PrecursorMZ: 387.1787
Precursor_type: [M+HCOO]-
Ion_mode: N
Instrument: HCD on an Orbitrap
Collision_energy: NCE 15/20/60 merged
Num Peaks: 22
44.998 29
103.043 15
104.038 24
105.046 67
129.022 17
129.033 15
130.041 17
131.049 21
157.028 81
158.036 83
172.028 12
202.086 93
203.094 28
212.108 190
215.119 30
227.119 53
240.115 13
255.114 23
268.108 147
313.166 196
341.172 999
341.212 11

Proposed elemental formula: C17H22N6O2
Compound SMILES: CN(C)C(=O)c1nnn(-c2ccc(NC(=O)CC3CCCC3)cc2)n1
